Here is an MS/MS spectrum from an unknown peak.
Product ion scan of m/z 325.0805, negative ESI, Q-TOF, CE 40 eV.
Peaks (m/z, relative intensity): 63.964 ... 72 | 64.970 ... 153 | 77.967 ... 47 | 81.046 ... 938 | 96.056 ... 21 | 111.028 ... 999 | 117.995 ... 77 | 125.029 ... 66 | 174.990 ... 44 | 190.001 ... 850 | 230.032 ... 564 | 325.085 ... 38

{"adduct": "[M-H]-", "formula": "C13H18N4O2S2", "smiles": "Cc1nnc(CNS(=O)(=O)c2cc(C)c(C)s2)n1C1CC1"}
